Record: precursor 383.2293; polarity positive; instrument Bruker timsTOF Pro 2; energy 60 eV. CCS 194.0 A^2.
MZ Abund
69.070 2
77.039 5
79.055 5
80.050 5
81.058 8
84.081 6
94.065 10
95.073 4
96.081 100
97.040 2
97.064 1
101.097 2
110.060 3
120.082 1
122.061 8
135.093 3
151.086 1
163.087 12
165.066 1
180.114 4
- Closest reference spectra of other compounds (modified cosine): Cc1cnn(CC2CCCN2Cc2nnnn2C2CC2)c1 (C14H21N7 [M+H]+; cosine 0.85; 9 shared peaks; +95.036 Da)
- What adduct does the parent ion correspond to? [M+H]+
- Formula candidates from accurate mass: C11H30N10O3S (-0.7 ppm), C18H30N4O5 (+1.1 ppm), C16H32F2N4O2S (+1.6 ppm), C23H36Cl2 (+6.8 ppm); 49 CHNOPSFCl formulas within 10 ppm
- Write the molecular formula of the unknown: C18H30N4O5
- Structurally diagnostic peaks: 84.081 = tetrahydropyridinium (piperidine type)
- Which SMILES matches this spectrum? C1CN(C(=O)Cc2nonc2C)CCC1(O)CNC(=O)C(CC(C)C)OC
